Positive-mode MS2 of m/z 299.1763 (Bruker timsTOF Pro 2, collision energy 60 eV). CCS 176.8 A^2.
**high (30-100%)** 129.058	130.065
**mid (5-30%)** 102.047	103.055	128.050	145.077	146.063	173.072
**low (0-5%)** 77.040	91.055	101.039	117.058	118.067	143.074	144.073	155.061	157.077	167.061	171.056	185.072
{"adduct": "[M+H]+", "neutral_mass": "298.1681", "formula": "C18H22N2O2", "smiles": "CCC1(CNC(=O)c2ccnc3ccccc23)CCOCC1"}
